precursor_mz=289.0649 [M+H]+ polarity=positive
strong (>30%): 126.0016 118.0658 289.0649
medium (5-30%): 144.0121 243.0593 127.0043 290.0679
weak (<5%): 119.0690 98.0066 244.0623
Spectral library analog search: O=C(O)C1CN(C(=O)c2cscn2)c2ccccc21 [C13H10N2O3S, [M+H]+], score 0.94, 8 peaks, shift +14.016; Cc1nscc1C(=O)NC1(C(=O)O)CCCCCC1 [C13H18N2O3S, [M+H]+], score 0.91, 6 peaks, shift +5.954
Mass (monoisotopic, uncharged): 288.0569
Formula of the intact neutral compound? C14H12N2O3S
Assigned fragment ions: 243.0593 C13H11N2OS+; 126.0016 C5H4NOS+; 118.0658 C8H8N+
Neutral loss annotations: CH2O2 (formic acid (or H2O + CO)) to 243.0593
SMILES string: Cc1nc(C(=O)N2CC(C(=O)O)c3ccccc32)cs1
Instrument: Bruker timsTOF Pro 2
Energy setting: 20 eV
